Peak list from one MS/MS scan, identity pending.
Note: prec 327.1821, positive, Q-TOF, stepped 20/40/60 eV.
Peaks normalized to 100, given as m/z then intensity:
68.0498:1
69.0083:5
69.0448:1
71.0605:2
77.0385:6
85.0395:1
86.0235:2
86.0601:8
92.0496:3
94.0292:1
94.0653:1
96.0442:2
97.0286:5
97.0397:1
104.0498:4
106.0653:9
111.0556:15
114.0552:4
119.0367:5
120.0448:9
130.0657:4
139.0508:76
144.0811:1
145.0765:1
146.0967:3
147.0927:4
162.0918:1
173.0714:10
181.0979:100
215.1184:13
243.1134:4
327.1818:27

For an [M+H]+ ion, the uncharged species has mass 327.1821 - 1.0073 = 326.1748 Da.
Only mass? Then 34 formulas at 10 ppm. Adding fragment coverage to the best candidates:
C18H22N4O2 +1.7 ppm, 98%
C15H23FN4O3 -1.8 ppm, 90%
C16H27N2O3P -3.4 ppm, 89%
C15H26N4O2S -8.7 ppm, 89%
Going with C18H22N4O2 here - most fragments fit it, +1.7 ppm off, RDBE 10.
My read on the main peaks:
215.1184 C13H15N2O+, loss of C5H8N2O
181.0979 C9H13N2O2+, loss of C9H10N2
173.0714 C10H9N2O+, loss of C8H14N2O
139.0508 C6H7N2O2+, loss of C12H16N2
120.0448 C7H6NO+, loss of C11H17N3O
111.0556 C5H7N2O+, loss of C13H16N2O
106.0653 C7H8N+, loss of C11H15N3O2
Fragment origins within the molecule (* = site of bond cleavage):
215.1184 *CCCC(=O)N(CCC#N)c1ccccc1
181.0979 *C(=O)CCCc1nc(C(C)C)no1
173.0714 *C(=O)N(CCC#N)c1ccccc1
139.0508 *C(=O)CCCc1nc(*)no1
Our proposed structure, c1ccccc1N(CCC#N)C(=O)CCCc1nc(C(C)C)no1, matches the formula C18H22N4O2.
Similar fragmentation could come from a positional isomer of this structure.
